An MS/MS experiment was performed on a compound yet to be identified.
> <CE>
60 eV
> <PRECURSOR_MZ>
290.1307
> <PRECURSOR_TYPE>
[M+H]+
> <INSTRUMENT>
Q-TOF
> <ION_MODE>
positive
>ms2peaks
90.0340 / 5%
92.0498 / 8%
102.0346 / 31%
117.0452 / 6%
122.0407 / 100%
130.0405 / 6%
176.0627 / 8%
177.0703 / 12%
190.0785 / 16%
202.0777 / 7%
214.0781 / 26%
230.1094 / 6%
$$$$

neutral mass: 289.1227
precursor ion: C15H17FN3O2+
fragments: 214.0781 C12H9FN3+, 190.0785 C10H9FN3+, 176.0627 C9H7FN3+
formula: C15H16FN3O2
rdbe: 9
groups: ester; methoxy; benzene ring; aryl fluoride
smiles: COC(=O)C1CCc2nnc(-c3ccccc3F)n2CC1
